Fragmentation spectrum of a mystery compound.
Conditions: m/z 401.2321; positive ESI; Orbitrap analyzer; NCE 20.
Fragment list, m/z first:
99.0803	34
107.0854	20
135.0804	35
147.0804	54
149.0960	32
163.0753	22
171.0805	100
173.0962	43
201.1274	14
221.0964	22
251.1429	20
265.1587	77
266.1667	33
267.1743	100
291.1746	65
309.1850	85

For [M+H]+ the neutral molecule weighs 401.2321 - 1.0073 = 400.2248.
Within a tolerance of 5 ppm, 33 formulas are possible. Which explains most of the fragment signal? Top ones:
C24H32O5 -0.4 ppm, 89%
C17H32N6O3S -2.1 ppm, 84%
C15H26F2N10O -2.7 ppm, 86%
C25H33FOS +3.0 ppm, 86%
C25H28N4O -3.7 ppm, 86%
Result: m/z 163.0753 explained (C10H11O2+, C24H32O5); not explained (C25H28N4O).
C24H32O5 explains the most fragment signal, so it is taken as the formula (-0.4 ppm, 9 rings plus double bonds).
My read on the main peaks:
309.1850 C21H25O2+, loss of C3H8O3
291.1746 C21H23O+, loss of C3H10O4
267.1743 C19H23O+, loss of C5H10O4
265.1587 C19H21O+, loss of C5H12O4
173.0962 C12H13O+, loss of C12H20O4
171.0805 C12H11O+, loss of C12H22O4
147.0804 C10H11O+, loss of C14H22O4
Class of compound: Lipids and lipid-like molecules > Steroids and steroid derivatives > Pregnane steroids
Identified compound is deprodone propionate; C24H32O5; CCC(=O)OC1(C(C)=O)CCC2C3CCC4=CC(=O)C=CC4(C)C3C(O)CC21C
Stereochemistry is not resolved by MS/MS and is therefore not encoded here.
